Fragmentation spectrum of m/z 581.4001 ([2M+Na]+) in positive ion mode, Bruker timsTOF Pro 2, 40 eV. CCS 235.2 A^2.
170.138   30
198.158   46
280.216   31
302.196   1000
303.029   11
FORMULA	C14H25N5O
SMILES	CC(C)c1nncn1CCNC(=O)C1NCCC1(C)C
